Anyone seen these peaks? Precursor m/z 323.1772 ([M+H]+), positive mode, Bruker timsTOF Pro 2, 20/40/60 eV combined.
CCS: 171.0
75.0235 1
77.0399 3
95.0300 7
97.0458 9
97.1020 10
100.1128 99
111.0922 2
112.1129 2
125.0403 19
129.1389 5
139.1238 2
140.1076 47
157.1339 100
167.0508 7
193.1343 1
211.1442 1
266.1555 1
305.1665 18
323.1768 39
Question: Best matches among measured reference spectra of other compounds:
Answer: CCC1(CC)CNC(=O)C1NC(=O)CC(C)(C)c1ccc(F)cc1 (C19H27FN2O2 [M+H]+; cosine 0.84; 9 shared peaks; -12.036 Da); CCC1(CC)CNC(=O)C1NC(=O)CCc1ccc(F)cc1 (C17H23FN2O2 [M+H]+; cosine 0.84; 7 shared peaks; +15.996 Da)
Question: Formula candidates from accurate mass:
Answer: C17H23FN2O3 (+2.0 ppm), C16H28ClFO3 (-3.7 ppm), C11H24FN6O2P (+5.2 ppm), C14H24F6O (-10.0 ppm); 28 CHNOPSFCl formulas within 10 ppm
Question: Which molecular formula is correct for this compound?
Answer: C17H23FN2O3
Question: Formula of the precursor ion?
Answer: C17H24FN2O3+
Question: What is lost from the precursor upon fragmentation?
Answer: H2O (water) to 305.1665
Question: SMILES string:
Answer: CCC1(CC)CNC(=O)C1NC(=O)CCOc1ccccc1F
